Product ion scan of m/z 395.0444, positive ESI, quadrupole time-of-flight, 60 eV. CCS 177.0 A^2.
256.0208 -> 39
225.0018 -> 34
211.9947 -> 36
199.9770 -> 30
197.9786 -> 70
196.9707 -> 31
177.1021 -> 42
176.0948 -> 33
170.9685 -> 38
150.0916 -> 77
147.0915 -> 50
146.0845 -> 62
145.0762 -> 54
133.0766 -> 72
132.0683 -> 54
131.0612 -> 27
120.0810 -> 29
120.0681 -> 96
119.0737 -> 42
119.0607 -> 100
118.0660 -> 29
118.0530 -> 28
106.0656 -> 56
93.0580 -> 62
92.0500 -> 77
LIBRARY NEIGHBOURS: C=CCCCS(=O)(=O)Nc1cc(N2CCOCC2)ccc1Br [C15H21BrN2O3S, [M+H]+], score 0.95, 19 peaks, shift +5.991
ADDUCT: [M+H]+
FORMULA: C14H20BrFN2O3S
FRAGMENTS: 197.9786 C7H7BrN2+, 177.1021 C10H13N2O+, 176.0948 C10H12N2O+, 147.0915 C9H11N2+, 145.0762 C9H9N2+
GROUPS: aniline nitrogen, sulfonamide, benzene ring, morpholine, aryl bromide
SMILES: O=S(=O)(CCCCF)Nc1cc(N2CCOCC2)ccc1Br
